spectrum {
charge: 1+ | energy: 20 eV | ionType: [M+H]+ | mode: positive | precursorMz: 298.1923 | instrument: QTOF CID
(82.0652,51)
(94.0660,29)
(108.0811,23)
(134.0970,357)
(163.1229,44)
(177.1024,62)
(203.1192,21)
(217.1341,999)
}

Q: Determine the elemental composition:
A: C18H23N3O
Q: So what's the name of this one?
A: 3-[2-(1-methyl-1H-pyrrol-2-yl)pyrrolidin-1-yl]-N-phenylpropanamide
Q: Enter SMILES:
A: Cn1cccc1C1CCCN1CCC(=O)Nc1ccccc1
